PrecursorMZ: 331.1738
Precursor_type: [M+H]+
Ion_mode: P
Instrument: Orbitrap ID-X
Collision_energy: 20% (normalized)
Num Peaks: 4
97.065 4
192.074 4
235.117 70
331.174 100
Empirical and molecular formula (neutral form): C15H21F3N4O
Product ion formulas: 235.117 C9H14F3N4+, 192.074 C7H9F3N3+, 97.065 C6H9O+
Deduced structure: c12nnc(CN(C)C(=O)C3CC3(C)C)n1CC(C(F)(F)F)CC2
